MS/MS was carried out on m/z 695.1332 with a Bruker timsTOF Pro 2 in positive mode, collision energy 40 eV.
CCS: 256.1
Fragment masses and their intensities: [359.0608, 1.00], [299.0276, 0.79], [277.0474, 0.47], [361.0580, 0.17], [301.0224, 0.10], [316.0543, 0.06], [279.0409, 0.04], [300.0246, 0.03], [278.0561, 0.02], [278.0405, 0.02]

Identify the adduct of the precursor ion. [2M+Na]+. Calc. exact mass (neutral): 336.0715. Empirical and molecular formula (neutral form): C14H16N4O2S2. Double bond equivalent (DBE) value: 9.
